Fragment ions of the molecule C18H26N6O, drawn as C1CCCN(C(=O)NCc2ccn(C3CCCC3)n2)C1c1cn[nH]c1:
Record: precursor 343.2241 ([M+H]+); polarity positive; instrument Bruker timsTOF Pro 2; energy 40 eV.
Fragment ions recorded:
81.0451 ... 67
82.0656 ... 2
83.0612 ... 2
84.0807 ... 2
107.0606 ... 7
133.0767 ... 5
135.0564 ... 3
135.0932 ... 9
149.1082 ... 100
152.1189 ... 8
178.0982 ... 12
CCS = 184.0
